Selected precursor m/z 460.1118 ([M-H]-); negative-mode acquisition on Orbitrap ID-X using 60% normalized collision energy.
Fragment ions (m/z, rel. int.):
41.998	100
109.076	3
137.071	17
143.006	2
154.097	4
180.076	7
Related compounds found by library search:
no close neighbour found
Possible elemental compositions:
C19H25ClFN3O5S (+0.7 ppm), C15H18F3N9O3S (-3.2 ppm), C21H26Cl2FNO5 (+4.1 ppm), C15H25ClFN3O10 (-4.7 ppm); 160 CHNOPSFCl formulas within 5 ppm
Which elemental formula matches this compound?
C19H25ClFN3O5S
Major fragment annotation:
41.998 CNO-
State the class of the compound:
Benzene and substituted derivatives / Halobenzenes
Detected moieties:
sulfone; carbamate; benzene ring; aryl fluoride; aryl chloride
Translate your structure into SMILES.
CCC(C)C(NC(=O)OC(C)(C)C)c1nnc(S(=O)(=O)Cc2c(F)cccc2Cl)o1
